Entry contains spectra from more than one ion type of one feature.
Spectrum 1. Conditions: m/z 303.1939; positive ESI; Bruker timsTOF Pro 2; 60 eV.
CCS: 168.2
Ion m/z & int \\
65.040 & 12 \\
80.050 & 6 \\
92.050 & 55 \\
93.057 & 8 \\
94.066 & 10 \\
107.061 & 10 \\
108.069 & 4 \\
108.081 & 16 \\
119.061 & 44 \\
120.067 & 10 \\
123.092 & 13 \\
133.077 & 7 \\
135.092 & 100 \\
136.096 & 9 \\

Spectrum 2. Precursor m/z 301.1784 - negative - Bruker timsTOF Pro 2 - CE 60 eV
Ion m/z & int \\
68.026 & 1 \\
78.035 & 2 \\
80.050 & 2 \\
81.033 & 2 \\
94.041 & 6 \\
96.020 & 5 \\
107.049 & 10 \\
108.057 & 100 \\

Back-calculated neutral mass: 302.1866 from 303.1939 as [M+H]+, 302.1857 from 301.1784 as [M-H]-.
Formula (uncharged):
C15H22N6O
Which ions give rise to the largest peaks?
from the [M+H]+ precursor, 135.092 C8H11N2+; 123.092 C7H11N2+; 119.061 C7H7N2+; 92.050 C6H6N+; 65.040 C5H5+
Resolved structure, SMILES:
CN(C)c1ccncc1CNCC1CCC(c2ncn[nH]2)O1
